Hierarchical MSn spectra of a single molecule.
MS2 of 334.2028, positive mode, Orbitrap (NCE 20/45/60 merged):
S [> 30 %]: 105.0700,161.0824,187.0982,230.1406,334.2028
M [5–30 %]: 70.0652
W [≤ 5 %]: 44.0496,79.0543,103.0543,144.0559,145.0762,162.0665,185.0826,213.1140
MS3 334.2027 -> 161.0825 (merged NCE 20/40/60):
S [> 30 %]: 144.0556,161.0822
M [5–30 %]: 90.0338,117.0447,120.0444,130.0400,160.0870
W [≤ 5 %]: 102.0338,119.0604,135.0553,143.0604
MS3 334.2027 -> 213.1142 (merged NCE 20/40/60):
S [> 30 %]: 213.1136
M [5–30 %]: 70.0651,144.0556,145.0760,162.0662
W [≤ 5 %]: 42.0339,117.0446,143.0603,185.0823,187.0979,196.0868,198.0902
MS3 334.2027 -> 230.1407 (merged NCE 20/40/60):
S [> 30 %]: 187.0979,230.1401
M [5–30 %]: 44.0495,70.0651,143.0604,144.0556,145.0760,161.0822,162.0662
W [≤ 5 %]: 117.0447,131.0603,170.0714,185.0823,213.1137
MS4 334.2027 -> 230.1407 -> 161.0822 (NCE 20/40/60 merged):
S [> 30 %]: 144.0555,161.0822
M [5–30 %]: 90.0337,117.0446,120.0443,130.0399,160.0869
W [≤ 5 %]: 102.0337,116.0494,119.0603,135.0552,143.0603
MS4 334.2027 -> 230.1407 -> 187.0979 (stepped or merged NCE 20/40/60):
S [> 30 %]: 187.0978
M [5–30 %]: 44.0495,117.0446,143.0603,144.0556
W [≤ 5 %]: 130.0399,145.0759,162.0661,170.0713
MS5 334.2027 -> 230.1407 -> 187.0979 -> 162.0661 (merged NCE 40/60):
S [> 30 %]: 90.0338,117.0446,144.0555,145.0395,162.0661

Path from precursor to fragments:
C20H24N5+ -(C8H11N)-> C12H13N4+
C20H24N5+ -(C8H8)-> C12H16N5+ -(C2H5N)-> C10H11N4+
{"adduct": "[M+H]+", "formula": "C20H23N5", "smiles": "CC(Nc1nc(N2CCNCC2)nc2ccccc12)c1ccccc1"}
